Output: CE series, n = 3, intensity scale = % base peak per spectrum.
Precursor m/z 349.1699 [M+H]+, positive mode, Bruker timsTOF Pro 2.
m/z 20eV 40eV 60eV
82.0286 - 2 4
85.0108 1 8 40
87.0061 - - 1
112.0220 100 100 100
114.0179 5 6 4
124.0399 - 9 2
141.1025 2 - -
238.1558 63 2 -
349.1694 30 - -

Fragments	238.1558 C12H20N3O2+, 112.0220 C5H6NS+
Formula	C17H24N4O2S
Smiles	Cc1ncsc1CN(C)CC1CCN(C(=O)c2c(C)noc2C)C1
